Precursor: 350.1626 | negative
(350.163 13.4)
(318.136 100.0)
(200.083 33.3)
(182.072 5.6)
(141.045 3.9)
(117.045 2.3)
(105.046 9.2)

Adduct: [M-H]-
Neutral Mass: 351.1695
Candidate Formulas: C19H21N5O2 (+1.0 ppm), C14H21F4N5O (+4.7 ppm), C11H25F4N5OS (-4.9 ppm), C14H27FN3O4P (-7.0 ppm), C9H24F3N7O2S (+9.8 ppm); 40 CHNOPSFCl formulas within 10 ppm
Formula: C19H21N5O2
Fragments: 318.136 C18H16N5O-, 200.083 C11H10N3O-, 182.072 C11H8N3-, 141.045 C9H5N2-, 105.046 C6H5N2-
Smiles: c1cc(C)n(-c2ccc(C(=O)N3CC(OC)CC3c3ncc[nH]3)cc2)n1
Instrument: Bruker timsTOF Pro 2
Collision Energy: 20 eV
Ccs: 192.8
